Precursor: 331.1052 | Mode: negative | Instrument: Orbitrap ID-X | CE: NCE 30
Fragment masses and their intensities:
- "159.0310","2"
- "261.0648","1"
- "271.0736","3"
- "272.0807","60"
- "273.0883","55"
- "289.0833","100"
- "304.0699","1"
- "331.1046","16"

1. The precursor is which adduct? [M-H]-
2. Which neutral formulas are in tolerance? C11H12F4N8 (+1.1 ppm), C16H12N8O (-2.8 ppm), C13H21FN4OS2 (-4.8 ppm); 34 CHNOPSFCl formulas within 5 ppm
3. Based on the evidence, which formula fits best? C16H12N8O
4. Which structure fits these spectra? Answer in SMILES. Cc1nc2ccc(-n3c(-c4nonc4N)nc4cnccc43)cc2[nH]1
